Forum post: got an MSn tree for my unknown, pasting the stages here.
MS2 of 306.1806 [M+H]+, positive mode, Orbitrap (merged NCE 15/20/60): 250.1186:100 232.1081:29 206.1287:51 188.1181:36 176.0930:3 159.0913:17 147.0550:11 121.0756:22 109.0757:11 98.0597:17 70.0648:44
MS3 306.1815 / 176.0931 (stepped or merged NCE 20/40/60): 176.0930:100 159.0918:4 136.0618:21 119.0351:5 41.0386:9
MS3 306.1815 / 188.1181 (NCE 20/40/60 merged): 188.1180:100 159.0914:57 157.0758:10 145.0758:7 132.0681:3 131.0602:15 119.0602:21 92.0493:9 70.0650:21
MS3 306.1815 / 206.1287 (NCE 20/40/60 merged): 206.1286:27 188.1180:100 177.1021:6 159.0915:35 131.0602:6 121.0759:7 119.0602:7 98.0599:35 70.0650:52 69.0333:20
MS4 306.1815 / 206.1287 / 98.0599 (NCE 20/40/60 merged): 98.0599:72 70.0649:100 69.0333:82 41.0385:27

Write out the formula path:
C16H24N3O3+, minus C6H12NO2 gives C10H12N2O+
C16H24N3O3+, minus C5H10O3 gives C11H14N3+
C16H24N3O3+, minus C5H8O2 gives C11H16N3O+, minus C6H8N2 gives C5H8NO+
Give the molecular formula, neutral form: C16H23N3O3. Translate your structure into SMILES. CC(C)(C)OC(=O)N1CCC(C(=O)Nc2ccccc2N)C1. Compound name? tert-butyl 3-[(2-aminophenyl)carbamoyl]pyrrolidine-1-carboxylate.
